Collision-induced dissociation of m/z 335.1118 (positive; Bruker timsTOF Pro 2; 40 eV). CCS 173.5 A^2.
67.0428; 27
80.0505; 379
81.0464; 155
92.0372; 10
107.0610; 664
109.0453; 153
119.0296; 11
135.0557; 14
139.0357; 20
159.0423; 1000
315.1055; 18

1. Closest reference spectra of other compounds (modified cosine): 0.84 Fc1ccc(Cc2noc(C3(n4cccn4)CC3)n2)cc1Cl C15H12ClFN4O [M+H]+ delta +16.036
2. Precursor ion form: [M+H]+
3. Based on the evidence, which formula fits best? C16H13F3N4O
4. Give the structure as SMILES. n1cccn1C1(c2nc(Cc3ccc(C(F)(F)F)cc3)no2)CC1
